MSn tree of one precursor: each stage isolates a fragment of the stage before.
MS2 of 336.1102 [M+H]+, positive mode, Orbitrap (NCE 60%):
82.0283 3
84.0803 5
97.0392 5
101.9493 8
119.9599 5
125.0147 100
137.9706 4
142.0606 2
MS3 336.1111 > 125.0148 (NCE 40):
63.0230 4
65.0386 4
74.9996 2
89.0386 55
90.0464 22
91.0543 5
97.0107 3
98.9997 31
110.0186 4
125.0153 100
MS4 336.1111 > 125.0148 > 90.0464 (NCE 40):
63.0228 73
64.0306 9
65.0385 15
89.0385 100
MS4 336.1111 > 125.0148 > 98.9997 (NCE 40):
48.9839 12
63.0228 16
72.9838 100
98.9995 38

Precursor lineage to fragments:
C16H19ClN3O3+ -(C9H13N3O3)-> C7H6Cl+ -(Cl)-> C7H6+
C16H19ClN3O3+ -(C9H13N3O3)-> C7H6Cl+ -(C2H2)-> C5H4Cl+
{"formula": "C16H18ClN3O3", "smiles": "CCCC(C(=O)NCc1cc(=O)[nH]c(=O)[nH]1)c1ccc(Cl)cc1"}
